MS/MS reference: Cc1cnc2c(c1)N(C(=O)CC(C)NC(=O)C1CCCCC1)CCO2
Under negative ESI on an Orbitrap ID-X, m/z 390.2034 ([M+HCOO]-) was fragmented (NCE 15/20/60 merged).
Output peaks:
44.998 999
116.050 40
149.071 74
160.988 66
322.037 243
344.198 83
